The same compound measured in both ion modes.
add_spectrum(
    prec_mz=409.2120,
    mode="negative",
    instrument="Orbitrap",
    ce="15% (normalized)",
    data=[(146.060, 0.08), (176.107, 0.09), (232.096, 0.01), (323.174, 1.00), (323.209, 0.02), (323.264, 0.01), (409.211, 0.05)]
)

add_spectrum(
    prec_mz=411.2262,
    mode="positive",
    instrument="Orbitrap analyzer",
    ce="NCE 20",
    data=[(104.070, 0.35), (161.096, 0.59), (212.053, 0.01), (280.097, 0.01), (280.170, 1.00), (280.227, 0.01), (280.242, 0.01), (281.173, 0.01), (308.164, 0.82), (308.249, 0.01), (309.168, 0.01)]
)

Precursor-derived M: 410.2193 from 409.2120 as [M-H]-, 410.2189 from 411.2262 as [M+H]+.
FORMULA	C24H30N2O4
FRAGMENTS	from the [M+H]+ precursor, 308.164 C20H22NO2+, 280.170 C19H22NO+, 161.096 C11H13O+, 104.070 C4H10NO2+
SMILES	COC(=O)CCNC(=O)C(Cc1ccccc1)NC(=O)c1ccc(C(C)(C)C)cc1
